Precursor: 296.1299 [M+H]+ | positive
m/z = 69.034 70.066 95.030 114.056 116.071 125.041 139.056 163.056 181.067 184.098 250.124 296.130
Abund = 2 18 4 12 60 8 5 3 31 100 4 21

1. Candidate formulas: C12H19F2NO5 (-1.7 ppm), C15H18FNO4 (+2.2 ppm), C10H22ClN5OS (-2.5 ppm), C18H17NO3 (+6.0 ppm), C12H22FNO4S (-9.3 ppm); 26 CHNOPSFCl formulas within 10 ppm
2. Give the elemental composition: C15H18FNO4
3. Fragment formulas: 181.067 C10H10FO2+, 116.071 C5H10NO2+, 70.066 C4H8N+
4. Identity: 1-[4-(2-fluorophenoxy)butanoyl]pyrrolidine-2-carboxylic acid
5. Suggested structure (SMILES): c1ccc(OCCCC(=O)N2CCCC2C(=O)O)c(F)c1
6. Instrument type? Bruker timsTOF Pro 2
7. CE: stepped 20/40/60 eV
8. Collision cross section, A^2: 165.5
